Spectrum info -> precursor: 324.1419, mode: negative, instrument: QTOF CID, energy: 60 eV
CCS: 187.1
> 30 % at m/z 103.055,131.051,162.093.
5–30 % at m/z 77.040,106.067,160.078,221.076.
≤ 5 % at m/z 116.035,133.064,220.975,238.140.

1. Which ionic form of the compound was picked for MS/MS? [M-H]-
2. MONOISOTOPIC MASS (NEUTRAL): 325.1489
3. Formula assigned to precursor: C17H20F2NO3-
4. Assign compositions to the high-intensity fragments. 162.093 C10H12NO-, 103.055 C8H7-, 77.040 C6H5-
5. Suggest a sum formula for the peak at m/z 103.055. C8H7-
6. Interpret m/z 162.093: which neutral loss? C7H8F2O2
7. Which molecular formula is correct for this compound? C17H21F2NO3
8. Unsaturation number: 7
9. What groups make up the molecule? carboxylic acid; amide; benzene ring
10. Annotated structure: CN(C(=O)CCc1ccc(C(=O)O)cc1)C1CCC(F)(F)CC1
